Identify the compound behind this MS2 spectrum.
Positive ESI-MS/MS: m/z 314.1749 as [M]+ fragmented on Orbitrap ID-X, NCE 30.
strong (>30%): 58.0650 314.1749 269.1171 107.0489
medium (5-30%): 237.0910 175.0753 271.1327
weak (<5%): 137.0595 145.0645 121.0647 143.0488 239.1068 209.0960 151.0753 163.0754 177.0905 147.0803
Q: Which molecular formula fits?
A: C19H24NO3+
Q: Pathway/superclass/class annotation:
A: Alkaloids; Tyrosine alkaloids
Q: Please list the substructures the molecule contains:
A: phenol; methoxy; quaternary ammonium; benzene ring
Q: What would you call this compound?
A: Lotusine
Q: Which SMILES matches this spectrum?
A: COc1cc2c(cc1O)CC[N+](C)(C)C2Cc1ccc(O)cc1
Q: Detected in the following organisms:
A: Nelumbo nucifera, Magnolia officinalis
